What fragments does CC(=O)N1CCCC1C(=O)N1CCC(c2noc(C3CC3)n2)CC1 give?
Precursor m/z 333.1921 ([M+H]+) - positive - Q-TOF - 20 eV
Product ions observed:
tall: 112.0763 [C6H10NO+] / 140.0711 [C7H10NO2+]. medium: 70.0660 [C4H8N+] / 194.1293 [C10H16N3O+]. short: 333.1923 [C17H25N4O3+].
